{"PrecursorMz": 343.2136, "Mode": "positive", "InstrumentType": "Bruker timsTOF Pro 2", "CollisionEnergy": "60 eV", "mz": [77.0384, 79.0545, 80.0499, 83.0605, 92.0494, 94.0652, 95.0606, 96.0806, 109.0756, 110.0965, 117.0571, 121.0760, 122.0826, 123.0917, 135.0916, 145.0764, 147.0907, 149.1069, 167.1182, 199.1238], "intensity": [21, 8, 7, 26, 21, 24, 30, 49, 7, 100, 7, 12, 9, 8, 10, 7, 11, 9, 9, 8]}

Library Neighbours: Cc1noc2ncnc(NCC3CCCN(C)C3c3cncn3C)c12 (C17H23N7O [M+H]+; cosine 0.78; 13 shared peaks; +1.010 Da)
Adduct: [M+H]+
Formula: C19H26N4O2
Precursor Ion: C19H27N4O2+
Fragments: 110.0965 C7H12N+; 96.0806 C6H10N+; 95.0606 C5H7N2+
Smiles: CN1CCCC(CNC(=O)COc2ccccc2)C1c1cncn1C
